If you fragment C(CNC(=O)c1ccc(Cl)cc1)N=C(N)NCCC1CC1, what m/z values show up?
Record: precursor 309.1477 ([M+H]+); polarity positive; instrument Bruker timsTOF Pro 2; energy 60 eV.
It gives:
m/e       intensity assignment
-----------------------------
75.024    4         C6H3+
111.000   74        C6H4Cl+
138.995   100       C7H4ClO+
182.038   7         C9H9ClNO+
